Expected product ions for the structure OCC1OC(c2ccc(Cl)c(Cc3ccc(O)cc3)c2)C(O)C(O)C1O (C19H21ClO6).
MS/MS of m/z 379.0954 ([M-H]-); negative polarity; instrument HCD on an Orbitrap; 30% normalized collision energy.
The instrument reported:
379.0958	7
325.0643	7
301.0640	76
289.0638	100
287.0483	10
259.0531	15
231.0578	25
